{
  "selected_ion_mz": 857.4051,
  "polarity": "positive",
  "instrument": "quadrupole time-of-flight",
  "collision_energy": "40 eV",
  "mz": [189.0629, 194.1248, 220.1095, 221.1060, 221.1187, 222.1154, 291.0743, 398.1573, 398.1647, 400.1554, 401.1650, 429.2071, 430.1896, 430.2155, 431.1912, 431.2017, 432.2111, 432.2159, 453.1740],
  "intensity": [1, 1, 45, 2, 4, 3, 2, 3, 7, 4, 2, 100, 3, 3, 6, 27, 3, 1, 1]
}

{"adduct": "[2M+H]+", "formula": "C23H29ClN4O2", "smiles": "c1(Cl)cccc(C2(CNC(=O)C3CCC(=O)N(C)C3c3cnn(C)c3)CCCC2)c1"}
